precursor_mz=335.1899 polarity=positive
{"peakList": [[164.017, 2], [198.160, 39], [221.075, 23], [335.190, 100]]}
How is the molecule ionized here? [M+H]+. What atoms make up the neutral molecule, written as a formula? C17H26N4OS. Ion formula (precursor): C17H27N4OS+. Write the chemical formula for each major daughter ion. 221.075 C11H13N2OS+; 198.160 C10H20N3O+. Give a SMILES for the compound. CCN1CCN(CCCNC(=O)c2cc3sccc3n2C)CC1. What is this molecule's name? N-[3-(4-ethylpiperazin-1-yl)propyl]-4-methyl-4H-thieno[3,2-b]pyrrole-5-carboxamide. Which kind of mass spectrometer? Orbitrap ID-X. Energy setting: NCE 20%.
